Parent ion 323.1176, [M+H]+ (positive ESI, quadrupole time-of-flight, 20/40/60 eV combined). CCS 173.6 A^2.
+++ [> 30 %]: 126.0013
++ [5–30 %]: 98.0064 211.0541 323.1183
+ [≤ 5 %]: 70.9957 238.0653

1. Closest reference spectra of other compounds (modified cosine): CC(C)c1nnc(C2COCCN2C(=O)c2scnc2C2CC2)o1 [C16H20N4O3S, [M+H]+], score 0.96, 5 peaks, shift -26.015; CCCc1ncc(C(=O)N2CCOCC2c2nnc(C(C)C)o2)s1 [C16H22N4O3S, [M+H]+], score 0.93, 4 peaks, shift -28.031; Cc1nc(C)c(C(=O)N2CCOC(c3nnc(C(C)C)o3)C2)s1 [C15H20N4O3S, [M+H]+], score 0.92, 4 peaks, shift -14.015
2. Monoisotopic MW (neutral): 322.1100
3. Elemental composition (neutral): C14H18N4O3S
4. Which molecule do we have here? 4-(4-methyl-1,3-thiazole-5-carbonyl)-3-[5-(propan-2-yl)-1,3,4-oxadiazol-2-yl]morpholine
5. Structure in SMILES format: Cc1ncsc1C(=O)N1CCOCC1c1nnc(C(C)C)o1
